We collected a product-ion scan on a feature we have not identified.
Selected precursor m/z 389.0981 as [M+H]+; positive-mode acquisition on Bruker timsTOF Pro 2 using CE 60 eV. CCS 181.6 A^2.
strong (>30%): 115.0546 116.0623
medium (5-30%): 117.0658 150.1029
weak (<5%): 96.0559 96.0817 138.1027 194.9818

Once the [M+H]+ adduct is accounted for, M = 389.0981 - 1.0073 = 388.0908 Da.
Allowing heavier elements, C18H21BrN4O fits at +2.4 ppm (RDBE 10).
Main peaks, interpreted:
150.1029 C8H12N3+, loss of C10H10BrNO
138.1027 C7H12N3+, loss of C11H10BrNO
116.0623 C9H8+, loss of C9H14BrN4O
115.0546 C9H7+, loss of C9H15BrN4O
For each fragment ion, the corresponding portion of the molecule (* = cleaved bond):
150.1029 *Cc1nnc2n1CCCCC2
138.1027 *c1nnc2n1CCCCC2
116.0623 *c1ccccc1C1(*)CC1
115.0546 *c1ccccc1C1(*)CC1
Correct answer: C1CCCn2c(nnc2CNC(=O)C2(c3ccccc3Br)CC2)C1 with formula C18H21BrN4O
